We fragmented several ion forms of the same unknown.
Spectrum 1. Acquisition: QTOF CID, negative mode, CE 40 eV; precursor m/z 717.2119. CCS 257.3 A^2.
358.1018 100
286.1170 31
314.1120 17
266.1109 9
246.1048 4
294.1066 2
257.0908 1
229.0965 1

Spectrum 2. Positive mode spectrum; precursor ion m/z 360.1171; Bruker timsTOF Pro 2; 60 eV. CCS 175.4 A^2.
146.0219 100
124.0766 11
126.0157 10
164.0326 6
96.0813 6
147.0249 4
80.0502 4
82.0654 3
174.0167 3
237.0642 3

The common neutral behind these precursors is 359.1096 from 717.2119 as [2M-H]-, 359.1098 from 360.1171 as [M+H]+.
- What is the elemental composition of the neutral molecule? C15H16F3N3O4
- Peak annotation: from the [2M-H]- precursor, 358.1018 C15H15F3N3O4-; 314.1120 C14H15F3N3O2-; 266.1109 C13H14F2N3O-
- Annotation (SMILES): CNC(=O)C1CCC(C(=O)O)N(C(=O)c2ccc(C(F)(F)F)cn2)C1
